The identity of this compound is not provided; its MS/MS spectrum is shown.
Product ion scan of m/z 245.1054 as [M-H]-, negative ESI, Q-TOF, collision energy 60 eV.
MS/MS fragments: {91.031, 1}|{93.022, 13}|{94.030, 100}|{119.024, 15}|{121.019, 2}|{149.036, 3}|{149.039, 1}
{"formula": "C12H14N4O2", "smiles": "O=C(NCCCn1cccn1)c1ccc(O)nc1"}
